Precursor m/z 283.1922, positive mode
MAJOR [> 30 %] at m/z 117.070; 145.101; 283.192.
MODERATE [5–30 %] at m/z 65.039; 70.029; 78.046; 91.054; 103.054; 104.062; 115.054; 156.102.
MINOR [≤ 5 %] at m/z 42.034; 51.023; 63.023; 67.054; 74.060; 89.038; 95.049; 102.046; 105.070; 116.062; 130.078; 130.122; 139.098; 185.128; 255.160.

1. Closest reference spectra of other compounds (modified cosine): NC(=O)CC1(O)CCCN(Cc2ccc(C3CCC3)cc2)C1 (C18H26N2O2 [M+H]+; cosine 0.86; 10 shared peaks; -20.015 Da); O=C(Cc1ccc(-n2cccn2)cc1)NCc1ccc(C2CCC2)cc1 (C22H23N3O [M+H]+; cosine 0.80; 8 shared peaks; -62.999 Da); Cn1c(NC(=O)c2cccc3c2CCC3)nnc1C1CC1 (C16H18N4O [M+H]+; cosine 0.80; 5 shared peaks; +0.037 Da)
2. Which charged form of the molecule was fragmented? [M+H]+
3. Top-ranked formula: C17H22N4
4. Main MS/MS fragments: 145.101 C11H13+; 117.070 C9H9+; 115.054 C9H7+; 104.062 C8H8+; 91.054 C7H7+
5. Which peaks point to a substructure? 91.054 = benzyl/tropylium
6. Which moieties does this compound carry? secondary amine; benzene ring
7. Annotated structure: c1nc2n(n1)CC(NCc1ccc(C3CCC3)cc1)CC2
8. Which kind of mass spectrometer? Orbitrap ID-X, MSn scans merged into one pseudo-MS2
9. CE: stepped or merged NCE 20/30/40/60
